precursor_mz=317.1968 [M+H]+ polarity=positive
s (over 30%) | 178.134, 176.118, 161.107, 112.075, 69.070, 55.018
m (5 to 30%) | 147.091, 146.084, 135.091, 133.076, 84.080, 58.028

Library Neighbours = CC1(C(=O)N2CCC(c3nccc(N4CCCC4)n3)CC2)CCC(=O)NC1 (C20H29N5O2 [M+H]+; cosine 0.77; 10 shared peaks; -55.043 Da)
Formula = C17H24N4O2
Precursor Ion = C17H25N4O2+
Fragments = 178.134 C10H16N3+, 176.118 C10H14N3+, 161.107 C10H13N2+, 147.091 C9H11N2+, 112.075 C6H10NO+, 84.080 C5H10N+, 69.070 C5H9+, 55.018 C3H3O+
Groups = amide; lactam; piperidine; pyrimidine
Name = 5-methyl-5-[4-(4-methylpyrimidin-2-yl)piperidine-1-carbonyl]piperidin-2-one
Smiles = Cc1ccnc(C2CCN(C(=O)C3(C)CCC(=O)NC3)CC2)n1
Instrument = Orbitrap ID-X
Collision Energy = NCE 60%
